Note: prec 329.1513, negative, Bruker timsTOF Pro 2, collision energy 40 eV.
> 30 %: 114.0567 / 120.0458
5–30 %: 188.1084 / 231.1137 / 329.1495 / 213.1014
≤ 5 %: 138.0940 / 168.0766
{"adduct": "[M-H]-", "formula": "C18H22N2O4", "smiles": "c1(C(=O)N2CCC(C(=O)NCC3(C(=O)O)CC3)CC2)ccccc1"}
